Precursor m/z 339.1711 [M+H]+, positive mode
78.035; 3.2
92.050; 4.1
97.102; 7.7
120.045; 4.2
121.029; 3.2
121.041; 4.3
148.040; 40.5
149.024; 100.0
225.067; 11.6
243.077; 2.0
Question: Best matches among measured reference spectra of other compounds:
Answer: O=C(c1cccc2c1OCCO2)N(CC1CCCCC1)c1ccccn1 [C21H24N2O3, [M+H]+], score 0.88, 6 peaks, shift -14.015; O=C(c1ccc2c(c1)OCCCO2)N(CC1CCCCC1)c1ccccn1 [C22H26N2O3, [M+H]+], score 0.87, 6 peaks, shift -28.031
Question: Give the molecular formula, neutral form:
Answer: C20H22N2O3
Question: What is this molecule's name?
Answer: N-(cyclohexylmethyl)-N-(pyridin-2-yl)-1,3-dioxaindane-4-carboxamide
Question: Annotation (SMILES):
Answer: O=C(c1cccc2c1OCO2)N(CC1CCCCC1)c1ccccn1
Question: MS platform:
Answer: Bruker timsTOF Pro 2
Question: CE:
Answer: 40 eV
Question: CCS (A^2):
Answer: 180.9
